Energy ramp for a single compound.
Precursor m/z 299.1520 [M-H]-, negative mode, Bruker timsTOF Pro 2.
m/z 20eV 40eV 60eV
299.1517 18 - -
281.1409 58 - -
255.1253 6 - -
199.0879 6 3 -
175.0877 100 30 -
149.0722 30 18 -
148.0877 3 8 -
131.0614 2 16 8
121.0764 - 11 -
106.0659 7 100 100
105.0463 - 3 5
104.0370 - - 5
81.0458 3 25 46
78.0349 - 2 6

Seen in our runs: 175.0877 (C10H11N2O-) tops the low-energy scan, 106.0659 (C7H8N-) tops the high-energy scan.
1. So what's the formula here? C16H20N4O2
2. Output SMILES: Cc1cnn(C2C(O)CC2NC(=O)c2[nH]ccc2C2CC2)c1
